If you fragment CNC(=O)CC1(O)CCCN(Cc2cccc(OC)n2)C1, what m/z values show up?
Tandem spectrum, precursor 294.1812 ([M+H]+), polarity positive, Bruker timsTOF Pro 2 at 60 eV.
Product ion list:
strong (>30%): 96.081 [C6H10N+] 122.061 [C7H8NO+] 77.040 [C6H5+] 94.066 [C6H8N+]
medium (5-30%): 79.043 [C5H5N+] 107.037 [C6H5NO+] 80.050 [C5H6N+] 92.050 [C6H6N+] 79.055 [C6H7+] 81.058 [C5H7N+] 82.066 [C5H8N+] 124.076 [C7H10NO+] 99.069 [C5H9NO+]
weak (<5%): 112.076 [C6H10NO+] 110.061 [C6H8NO+]
CCS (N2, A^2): 166.6
